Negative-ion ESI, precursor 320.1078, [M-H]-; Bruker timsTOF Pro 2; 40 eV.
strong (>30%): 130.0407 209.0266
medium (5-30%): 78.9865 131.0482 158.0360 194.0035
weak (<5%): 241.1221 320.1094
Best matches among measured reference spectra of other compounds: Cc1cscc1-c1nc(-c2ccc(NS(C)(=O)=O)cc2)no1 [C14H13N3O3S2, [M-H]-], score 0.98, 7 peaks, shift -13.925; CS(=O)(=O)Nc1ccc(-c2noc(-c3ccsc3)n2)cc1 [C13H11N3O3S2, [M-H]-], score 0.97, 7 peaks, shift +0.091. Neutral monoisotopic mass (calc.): 321.1147. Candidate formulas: C15H19N3O3S (+1.1 ppm), C13H24NO4PS (-4.0 ppm), C8H22ClFN5O3P (+5.6 ppm), C13H16FN7S (-6.6 ppm); 51 CHNOPSFCl formulas within 10 ppm. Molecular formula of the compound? C15H19N3O3S. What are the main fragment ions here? 194.0035 C7H4N3O2S-; 158.0360 C8H4N3O-; 130.0407 C7H4N3-; 78.9865 CH3O2S-. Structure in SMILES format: CS(=O)(=O)Nc1ccc(-c2noc(CC3CCCC3)n2)cc1.
